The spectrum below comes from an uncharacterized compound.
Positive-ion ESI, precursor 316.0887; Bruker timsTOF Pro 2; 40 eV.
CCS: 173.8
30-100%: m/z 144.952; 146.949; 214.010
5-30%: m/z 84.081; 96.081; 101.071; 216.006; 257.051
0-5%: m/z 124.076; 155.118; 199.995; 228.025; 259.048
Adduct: [M+H]+
Neutral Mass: 315.0808
Precursor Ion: C13H19ClN3O2S+
Fragments: 214.010 C9H9ClNOS+, 144.952 C5H2ClOS+, 96.081 C6H10N+
Diagnostic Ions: 84.081 = tetrahydropyridinium (piperidine type)
Formula: C13H18ClN3O2S
Rdbe: 6
Groups: amide, tertiary amine, piperidine, thiophene, aryl chloride
Smiles: CNC(=O)CN1CCC(NC(=O)c2ccc(Cl)s2)CC1
